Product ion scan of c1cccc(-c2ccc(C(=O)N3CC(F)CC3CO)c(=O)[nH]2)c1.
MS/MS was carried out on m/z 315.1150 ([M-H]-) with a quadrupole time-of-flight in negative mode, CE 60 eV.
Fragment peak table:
m/e, rel_int, assignment
101.0395, 0.05, 
140.0508, 0.09, C10H6N-
142.0660, 0.03, C10H8N-
168.0459, 0.03, C11H6NO-
170.0616, 1.00, C11H8NO-
195.0568, 0.02, C12H7N2O-
CCS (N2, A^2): 175.7
